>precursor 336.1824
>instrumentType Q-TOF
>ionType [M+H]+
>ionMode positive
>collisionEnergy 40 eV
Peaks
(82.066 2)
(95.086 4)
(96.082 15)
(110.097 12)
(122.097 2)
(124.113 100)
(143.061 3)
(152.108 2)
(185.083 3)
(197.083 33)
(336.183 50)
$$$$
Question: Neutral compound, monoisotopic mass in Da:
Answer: 335.1746
Question: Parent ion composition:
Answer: C19H22N5O+
Question: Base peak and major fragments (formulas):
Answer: 197.083 C11H9N4+; 124.113 C8H14N+; 96.082 C6H10N+
Question: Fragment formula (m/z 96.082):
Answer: C6H10N+
Question: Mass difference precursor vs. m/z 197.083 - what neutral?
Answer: C8H13NO
Question: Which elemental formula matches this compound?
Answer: C19H21N5O
Question: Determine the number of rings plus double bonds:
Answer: 12
Question: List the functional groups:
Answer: tertiary amine, benzene ring, piperidine, pyrazole
Question: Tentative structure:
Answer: c1cc(-c2ccc(-c3noc(C45CCCN(CCC4)C5)n3)cc2)n[nH]1
